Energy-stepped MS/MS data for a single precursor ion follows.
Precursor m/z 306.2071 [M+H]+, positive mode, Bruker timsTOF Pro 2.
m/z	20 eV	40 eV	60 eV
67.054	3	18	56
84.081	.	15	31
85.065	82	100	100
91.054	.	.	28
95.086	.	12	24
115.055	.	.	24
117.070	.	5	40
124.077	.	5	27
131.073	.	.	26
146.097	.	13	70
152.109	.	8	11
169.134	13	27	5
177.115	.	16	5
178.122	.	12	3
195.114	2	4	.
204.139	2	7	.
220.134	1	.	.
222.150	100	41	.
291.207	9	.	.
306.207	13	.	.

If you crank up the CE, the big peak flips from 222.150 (C13H20NO2+) to 85.065 (C5H9O+).
1. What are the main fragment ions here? 222.150 C13H20NO2+, 178.122 C11H16NO+, 177.115 C11H15NO+, 152.109 C9H14NO+, 146.097 C10H12N+, 131.073 C9H9N+, 124.077 C7H10NO+, 117.070 C9H9+
2. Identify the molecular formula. C18H27NO3
3. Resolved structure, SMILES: Cc1ccccc1C1CN(CCOC2CCCCO2)CCO1
4. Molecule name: 2-(2-methylphenyl)-4-[2-(oxan-2-yloxy)ethyl]morpholine
